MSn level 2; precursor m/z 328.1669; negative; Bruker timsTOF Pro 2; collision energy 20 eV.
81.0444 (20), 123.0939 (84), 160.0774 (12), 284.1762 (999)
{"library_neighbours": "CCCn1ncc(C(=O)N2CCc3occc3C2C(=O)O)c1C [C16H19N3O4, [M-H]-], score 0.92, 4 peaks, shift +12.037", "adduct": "[M-H]-", "formula": "C18H23N3O3", "fragments": "284.1762 C17H22N3O-, 123.0939 C7H11N2-", "name": "2-{[5-methyl-1-(propan-2-yl)-1H-pyrazol-4-yl]formamido}-2-phenylbutanoic acid", "smiles": "CCC(NC(=O)c1cnn(C(C)C)c1C)(C(=O)O)c1ccccc1"}
